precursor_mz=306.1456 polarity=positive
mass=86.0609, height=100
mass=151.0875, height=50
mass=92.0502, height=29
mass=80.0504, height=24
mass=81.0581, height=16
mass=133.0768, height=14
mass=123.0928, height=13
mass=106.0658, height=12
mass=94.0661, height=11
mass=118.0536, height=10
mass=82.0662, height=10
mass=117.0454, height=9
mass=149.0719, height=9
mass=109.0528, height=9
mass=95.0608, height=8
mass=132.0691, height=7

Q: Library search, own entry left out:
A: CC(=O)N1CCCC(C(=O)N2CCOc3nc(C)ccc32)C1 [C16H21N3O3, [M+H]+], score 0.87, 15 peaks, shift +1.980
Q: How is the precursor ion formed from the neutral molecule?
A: [M+H]+
Q: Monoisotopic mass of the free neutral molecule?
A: 305.1376
Q: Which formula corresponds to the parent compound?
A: C15H19N3O4
Q: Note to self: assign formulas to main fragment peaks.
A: 151.0875 C8H11N2O+, 133.0768 C8H9N2+, 123.0928 C7H11N2+, 106.0658 C7H8N+, 92.0502 C6H6N+, 86.0609 C4H8NO+, 81.0581 C5H7N+, 80.0504 C5H6N+
Q: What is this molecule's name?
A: 1-(2-{7-methyl-1H,2H,3H-pyrido[2,3-b][1,4]oxazine-1-carbonyl}morpholin-4-yl)ethan-1-one
Q: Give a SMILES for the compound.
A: CC(=O)N1CCOC(C(=O)N2CCOc3ncc(C)cc32)C1
Q: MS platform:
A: Bruker timsTOF Pro 2
Q: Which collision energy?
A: 60 eV
